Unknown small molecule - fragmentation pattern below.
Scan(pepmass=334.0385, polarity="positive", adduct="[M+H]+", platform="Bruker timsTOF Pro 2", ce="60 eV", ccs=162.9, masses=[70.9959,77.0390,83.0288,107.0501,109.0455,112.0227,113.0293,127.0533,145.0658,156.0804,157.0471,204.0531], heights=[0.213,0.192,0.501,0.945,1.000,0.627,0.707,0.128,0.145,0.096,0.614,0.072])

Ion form [M+H]+; neutral M computed as 334.0385 - 1.0073 = 333.0312.
Of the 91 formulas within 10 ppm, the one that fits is C13H13F2NO3S2 (+2.2 ppm, RDBE 7).
Here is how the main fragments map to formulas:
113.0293 C5H7NS+, loss of C8H7F2O3S
77.0390 C6H5+, loss of C7H9F2NO3S2; phenyl
Fragmentation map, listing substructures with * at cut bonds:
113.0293 *Cc1csc(C)n1
77.0390 *c1cccc(*)c1
Identified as Cc1nc(CS(=O)(=O)Cc2cccc(OC(F)F)c2)cs1 (molecular formula C13H13F2NO3S2).
